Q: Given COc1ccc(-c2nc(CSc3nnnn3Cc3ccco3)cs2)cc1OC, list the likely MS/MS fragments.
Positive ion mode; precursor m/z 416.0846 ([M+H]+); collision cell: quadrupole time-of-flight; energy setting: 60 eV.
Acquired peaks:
81.035	100
164.071	78
250.000	26
206.028	15
235.067	11
219.036	10
148.040	10
102.968	10
Collision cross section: 195.7
